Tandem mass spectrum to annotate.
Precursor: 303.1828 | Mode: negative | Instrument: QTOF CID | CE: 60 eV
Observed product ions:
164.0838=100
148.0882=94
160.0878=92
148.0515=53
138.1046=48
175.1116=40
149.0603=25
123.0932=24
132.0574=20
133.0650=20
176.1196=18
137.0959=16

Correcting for [M-H]-, the parent compound comes out at 303.1828 + 1.0073 = 304.1901 Da.
13 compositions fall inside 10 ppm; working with C16H24N4O2 (+0.5 ppm; RDBE 7).
The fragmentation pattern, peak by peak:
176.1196 C10H14N3-, loss of C6H9NO2
164.0838 C8H10N3O-, loss of C8H13NO
148.0882 C8H10N3-, loss of C8H13NO2
138.1046 C7H12N3-, loss of C9H11NO2
123.0932 C7H11N2-, loss of C9H12N2O2
Final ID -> Cc1cnoc1C(=O)Nc1cc(C(C)(C)C)nn1C(C)(C)C | C16H24N4O2
